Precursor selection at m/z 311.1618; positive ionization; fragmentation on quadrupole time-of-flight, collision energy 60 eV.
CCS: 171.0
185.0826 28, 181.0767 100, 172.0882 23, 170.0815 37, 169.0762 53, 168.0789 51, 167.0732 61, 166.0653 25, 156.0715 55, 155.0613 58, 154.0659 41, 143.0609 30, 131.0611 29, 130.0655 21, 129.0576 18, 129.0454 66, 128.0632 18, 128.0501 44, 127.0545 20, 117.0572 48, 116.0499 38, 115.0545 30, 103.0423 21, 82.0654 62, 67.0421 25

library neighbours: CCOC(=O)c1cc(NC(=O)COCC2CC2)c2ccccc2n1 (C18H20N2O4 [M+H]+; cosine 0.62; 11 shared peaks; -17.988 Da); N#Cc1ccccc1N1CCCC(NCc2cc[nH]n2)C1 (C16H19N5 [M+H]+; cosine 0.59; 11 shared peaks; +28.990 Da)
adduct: [M+H]+
formula: C16H18N6O
smiles: Cc1nnc2c3ccccc3c(N(C)C3CC(C(N)=O)C3)nn12
name: (1s,3s)-3-[methyl({3-methyl-[1,2,4]triazolo[3,4-a]phthalazin-6-yl})amino]cyclobutane-1-carboxamide
